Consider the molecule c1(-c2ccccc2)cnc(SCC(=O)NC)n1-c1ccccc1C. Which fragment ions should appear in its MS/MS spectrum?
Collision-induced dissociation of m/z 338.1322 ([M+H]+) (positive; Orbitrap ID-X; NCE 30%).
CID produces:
206.0964:9 219.0588:40 265.0793:21 279.0951:7 307.0899:100 338.1317:11
